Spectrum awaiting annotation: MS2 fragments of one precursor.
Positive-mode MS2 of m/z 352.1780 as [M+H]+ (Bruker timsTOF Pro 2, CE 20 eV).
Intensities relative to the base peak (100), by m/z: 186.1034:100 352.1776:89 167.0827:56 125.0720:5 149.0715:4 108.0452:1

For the [M+H]+ case the neutral comes to 352.1780 - 1.0073 = 351.1707 Da.
We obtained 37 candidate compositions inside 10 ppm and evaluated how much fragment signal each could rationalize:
C16H22FN5O3 +0.2 ppm, 100%
C17H26N3O3P -1.3 ppm, 100%
C18H26ClN3O2 -1.8 ppm, 100%
C19H21N5O2 +3.4 ppm, 100%
Coverage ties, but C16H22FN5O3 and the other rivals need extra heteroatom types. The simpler C19H21N5O2 is right (+3.4 ppm; RDBE 12).
Peak-by-peak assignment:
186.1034 C11H12N3+, loss of C8H10N2O2
167.0827 C8H11N2O2+, loss of C11H11N3
149.0715 C8H9N2O+, loss of C11H13N3O
125.0720 C6H9N2O+, loss of C13H13N3O
Assigned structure CC(=O)NCc1cc(OC2CCN(c3ccc(C#N)c(C)n3)C2)ccn1; molecular formula C19H21N5O2.
